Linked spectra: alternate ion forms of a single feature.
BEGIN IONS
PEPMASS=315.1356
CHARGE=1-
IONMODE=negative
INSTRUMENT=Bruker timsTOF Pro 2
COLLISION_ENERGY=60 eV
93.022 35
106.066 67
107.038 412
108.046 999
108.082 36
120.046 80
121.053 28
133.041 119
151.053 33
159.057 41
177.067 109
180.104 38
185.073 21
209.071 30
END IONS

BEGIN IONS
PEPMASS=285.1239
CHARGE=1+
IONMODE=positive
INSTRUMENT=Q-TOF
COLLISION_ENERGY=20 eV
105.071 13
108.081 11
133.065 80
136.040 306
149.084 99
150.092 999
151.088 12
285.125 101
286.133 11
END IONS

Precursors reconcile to 316.1429 from 315.1356 as [M-H]-, 316.1428 from 285.1239 as [M+H-CH3OH]+.
formula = C17H20N2O4
fragments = from the [M+H-CH3OH]+ precursor, 150.092 C9H12NO+, 149.084 C9H11NO+, 136.040 C7H6NO2+, 133.065 C9H9O+
smiles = COCc1ccc(C2CCCN2C(=O)c2c[nH]c(C)cc2=O)o1
